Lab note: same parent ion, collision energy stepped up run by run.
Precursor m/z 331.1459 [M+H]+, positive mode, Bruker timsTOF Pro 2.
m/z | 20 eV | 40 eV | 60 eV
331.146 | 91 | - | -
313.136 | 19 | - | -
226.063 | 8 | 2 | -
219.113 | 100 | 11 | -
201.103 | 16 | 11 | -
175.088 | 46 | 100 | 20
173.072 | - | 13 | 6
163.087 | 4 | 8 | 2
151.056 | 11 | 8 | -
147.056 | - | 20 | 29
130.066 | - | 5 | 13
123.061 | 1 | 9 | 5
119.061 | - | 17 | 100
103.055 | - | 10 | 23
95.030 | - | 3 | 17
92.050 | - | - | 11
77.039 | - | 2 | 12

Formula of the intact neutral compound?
C18H19FN2O3
What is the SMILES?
c1cc(F)ccc1OCC(O)Cn1c(=O)n(CC)c2ccccc21
